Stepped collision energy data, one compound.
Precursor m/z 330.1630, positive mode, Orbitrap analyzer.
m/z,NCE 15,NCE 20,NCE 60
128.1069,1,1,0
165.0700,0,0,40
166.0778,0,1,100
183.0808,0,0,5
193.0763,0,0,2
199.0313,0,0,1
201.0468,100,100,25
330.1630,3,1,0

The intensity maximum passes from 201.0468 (C13H10Cl+) at low energy to 166.0778 (C13H10+) at high energy.
- Determine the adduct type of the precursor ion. [M+H]+
- From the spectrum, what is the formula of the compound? C20H24ClNO
- Molecular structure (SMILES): Clc1ccc(C(OCCN2CCCCC2)c2ccccc2)cc1
- Identity: cloperastine
